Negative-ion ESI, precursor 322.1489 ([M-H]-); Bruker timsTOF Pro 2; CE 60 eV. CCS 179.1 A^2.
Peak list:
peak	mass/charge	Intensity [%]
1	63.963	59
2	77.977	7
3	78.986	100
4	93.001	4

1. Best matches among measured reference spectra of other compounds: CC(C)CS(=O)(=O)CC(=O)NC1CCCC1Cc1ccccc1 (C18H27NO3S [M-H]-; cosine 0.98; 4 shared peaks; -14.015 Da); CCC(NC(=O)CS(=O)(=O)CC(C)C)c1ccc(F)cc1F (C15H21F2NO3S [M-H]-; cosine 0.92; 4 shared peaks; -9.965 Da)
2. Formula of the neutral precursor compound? C17H25NO3S
3. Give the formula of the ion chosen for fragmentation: C17H24NO3S-
4. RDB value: 6
5. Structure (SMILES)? C1CCC(NC(=O)CS(=O)(=O)CC(C)C)c2ccccc2C1
